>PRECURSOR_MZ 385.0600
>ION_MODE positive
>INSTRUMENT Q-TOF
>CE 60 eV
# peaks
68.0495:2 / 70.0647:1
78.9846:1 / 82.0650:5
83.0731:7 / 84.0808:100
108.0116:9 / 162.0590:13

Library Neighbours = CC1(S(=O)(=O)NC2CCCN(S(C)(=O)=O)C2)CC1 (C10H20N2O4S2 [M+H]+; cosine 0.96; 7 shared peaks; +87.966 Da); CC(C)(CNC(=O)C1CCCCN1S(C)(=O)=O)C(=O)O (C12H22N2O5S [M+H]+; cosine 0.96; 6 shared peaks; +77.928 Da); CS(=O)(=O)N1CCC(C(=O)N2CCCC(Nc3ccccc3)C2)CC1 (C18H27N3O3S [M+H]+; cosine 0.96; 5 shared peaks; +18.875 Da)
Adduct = [M+H]+
Neutral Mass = 384.0522
Formula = C14H16ClF3N2O3S
Fragments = 162.0590 C6H12NO2S+, 108.0116 C2H6NO2S+, 84.0808 C5H10N+, 83.0731 C5H9N+, 82.0650 C5H8N+
Smiles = CS(=O)(=O)N1CCCC(C(=O)Nc2ccc(Cl)c(C(F)(F)F)c2)C1
